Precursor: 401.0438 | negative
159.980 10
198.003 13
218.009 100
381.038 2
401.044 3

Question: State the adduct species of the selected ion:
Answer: [M-H]-
Question: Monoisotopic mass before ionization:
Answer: 402.0520
Question: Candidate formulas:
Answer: C16H12Cl2N8O (-0.1 ppm), C13H21Cl2N2O6P (-0.9 ppm), C12H12F5N4O4P (-1.4 ppm), C16H16F2N2O4S2 (-2.2 ppm), C10H22Cl2F2N4O2S2 (-4.6 ppm); 136 CHNOPSFCl formulas within 5 ppm
Question: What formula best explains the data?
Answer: C16H16F2N2O4S2
Question: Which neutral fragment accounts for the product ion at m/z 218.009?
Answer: C8H9NO2S
Question: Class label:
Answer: Benzenoids > Benzene and substituted derivatives > Benzenesulfonamides
Question: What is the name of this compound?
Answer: PEPA
Question: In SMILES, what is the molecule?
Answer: NC(=O)COc1c(F)cc(SCCNS(=O)(=O)c2ccccc2)cc1F
Question: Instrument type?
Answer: Orbitrap ID-X
Question: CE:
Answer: NCE 15
